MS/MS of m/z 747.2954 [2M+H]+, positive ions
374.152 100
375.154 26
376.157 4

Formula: C19H20FN3O4
Precursor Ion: C38H41F2N6O8+
Instrument: Bruker timsTOF Pro 2
Collision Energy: 20 eV
Ccs: 259.3
